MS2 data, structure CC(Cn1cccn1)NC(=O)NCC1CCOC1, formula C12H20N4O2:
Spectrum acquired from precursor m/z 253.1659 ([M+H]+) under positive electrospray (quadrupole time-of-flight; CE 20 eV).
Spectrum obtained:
102.092 ... 11
109.077 ... 6
126.103 ... 46
152.082 ... 100
185.129 ... 40
253.166 ... 5
CCS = 156.5
